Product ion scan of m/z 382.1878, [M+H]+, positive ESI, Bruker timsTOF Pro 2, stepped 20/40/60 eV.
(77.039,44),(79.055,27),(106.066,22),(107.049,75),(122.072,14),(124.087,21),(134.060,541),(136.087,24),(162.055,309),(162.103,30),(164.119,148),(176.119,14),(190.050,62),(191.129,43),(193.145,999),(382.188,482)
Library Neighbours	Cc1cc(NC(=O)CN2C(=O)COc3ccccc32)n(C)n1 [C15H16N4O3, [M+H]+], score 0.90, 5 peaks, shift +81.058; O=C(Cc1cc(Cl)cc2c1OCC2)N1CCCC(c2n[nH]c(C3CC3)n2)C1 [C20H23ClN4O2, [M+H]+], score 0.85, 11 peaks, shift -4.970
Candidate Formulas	C14H28ClF4N3O2 (-0.2 ppm), C20H23N5O3 (+1.1 ppm), C12H27N7O5S (+2.8 ppm); 59 CHNOPSFCl formulas within 10 ppm
Formula	C20H23N5O3
Precursor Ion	C20H24N5O3+
Diagnostic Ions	77.039 = phenyl
Groups	amide; lactam; benzene ring; piperidine
Smiles	O=C(CN1C(=O)COc2ccccc21)N1CCCC(c2n[nH]c(C3CC3)n2)C1
Name	4-{2-[3-(5-cyclopropyl-1H-1,2,4-triazol-3-yl)piperidin-1-yl]-2-oxoethyl}-3,4-dihydro-2H-1,4-benzoxazin-3-one
